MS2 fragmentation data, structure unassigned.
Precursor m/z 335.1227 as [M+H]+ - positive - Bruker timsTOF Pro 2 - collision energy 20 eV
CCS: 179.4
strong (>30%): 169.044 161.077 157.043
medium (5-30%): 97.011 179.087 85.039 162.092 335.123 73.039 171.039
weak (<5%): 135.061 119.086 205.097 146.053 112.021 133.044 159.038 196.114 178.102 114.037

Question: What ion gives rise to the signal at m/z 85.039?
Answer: C3H5N2O+
Question: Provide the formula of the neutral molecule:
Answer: C17H19FN2O2S
Question: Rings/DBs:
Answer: 9
Question: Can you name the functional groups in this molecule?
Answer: urea, benzene ring, thiophene, aryl fluoride
Question: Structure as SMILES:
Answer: O=C(NCc1ccsc1)NCC1CCOC1c1ccc(F)cc1
Question: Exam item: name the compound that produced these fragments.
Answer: 3-{[(2R,3S)-2-(4-fluorophenyl)oxolan-3-yl]methyl}-1-[(thiophen-3-yl)methyl]urea
